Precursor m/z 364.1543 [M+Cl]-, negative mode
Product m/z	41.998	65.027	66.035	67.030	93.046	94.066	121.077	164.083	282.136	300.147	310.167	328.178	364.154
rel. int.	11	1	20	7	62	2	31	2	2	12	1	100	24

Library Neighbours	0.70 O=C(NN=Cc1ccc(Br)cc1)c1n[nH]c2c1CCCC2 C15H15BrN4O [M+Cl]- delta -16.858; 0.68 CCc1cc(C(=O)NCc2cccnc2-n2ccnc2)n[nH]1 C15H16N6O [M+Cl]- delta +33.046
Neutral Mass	329.1852
Formula	C17H23N5O2
Precursor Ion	C17H23ClN5O2-
Groups	amide, alcohol, pyrazole
Smiles	O=C(NC1CC(Cn2cccn2)CC1O)c1[nH]ncc1C1CCC1
Instrument	Orbitrap ID-X, MSn scans merged into one pseudo-MS2
Collision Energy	stepped or merged NCE 15/20/40/60
